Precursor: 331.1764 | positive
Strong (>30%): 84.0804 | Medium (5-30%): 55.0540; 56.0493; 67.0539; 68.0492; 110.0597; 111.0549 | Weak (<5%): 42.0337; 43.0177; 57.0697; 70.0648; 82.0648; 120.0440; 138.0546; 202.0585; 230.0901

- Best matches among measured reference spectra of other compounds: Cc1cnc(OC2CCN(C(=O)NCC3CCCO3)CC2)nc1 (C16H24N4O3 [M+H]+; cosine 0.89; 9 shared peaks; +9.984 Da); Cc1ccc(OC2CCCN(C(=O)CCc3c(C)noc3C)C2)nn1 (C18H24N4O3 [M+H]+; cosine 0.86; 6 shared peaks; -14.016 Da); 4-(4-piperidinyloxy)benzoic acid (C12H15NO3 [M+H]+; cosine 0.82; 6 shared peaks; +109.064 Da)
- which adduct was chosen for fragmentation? [M+H]+
- Exact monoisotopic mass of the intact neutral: 330.1692
- Which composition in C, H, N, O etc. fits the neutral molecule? C17H22N4O3
- Formula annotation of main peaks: 111.0549 C5H7N2O+; 110.0597 C6H8NO+; 84.0804 C5H10N+; 82.0648 C5H8N+; 68.0492 C4H6N+; 67.0539 C5H7+; 56.0493 C3H6N+; 55.0540 C4H7+
- Elucidated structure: Cc1ccc(OCC2CCN(C(=O)Cc3c(C)noc3C)C2)nn1
- Which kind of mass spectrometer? Orbitrap ID-X
- Which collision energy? NCE 60
